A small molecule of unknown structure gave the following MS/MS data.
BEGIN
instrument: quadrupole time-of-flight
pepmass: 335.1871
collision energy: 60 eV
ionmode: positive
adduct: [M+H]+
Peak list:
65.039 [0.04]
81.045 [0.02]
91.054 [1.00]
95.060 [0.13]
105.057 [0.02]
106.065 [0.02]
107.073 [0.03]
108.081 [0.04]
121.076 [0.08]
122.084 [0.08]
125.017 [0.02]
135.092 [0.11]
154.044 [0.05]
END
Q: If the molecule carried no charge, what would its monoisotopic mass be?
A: 334.1794
Q: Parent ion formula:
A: C20H23N4O+
Q: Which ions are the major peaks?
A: 135.092 C8H11N2+; 122.084 C7H10N2+; 121.076 C7H9N2+; 95.060 C5H7N2+; 91.054 C7H7+
Q: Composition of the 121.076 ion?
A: C7H9N2+
Q: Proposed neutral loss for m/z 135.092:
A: C12H12N2O
Q: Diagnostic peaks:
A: 91.054 = benzyl/tropylium
Q: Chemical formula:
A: C20H22N4O
Q: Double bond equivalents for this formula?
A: 12
Q: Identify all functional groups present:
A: amide; aniline nitrogen; benzene ring; pyrazole
Q: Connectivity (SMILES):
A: c1ccccc1Cn1cc(CNc2ccc(C)c(NC(C)=O)c2)cn1
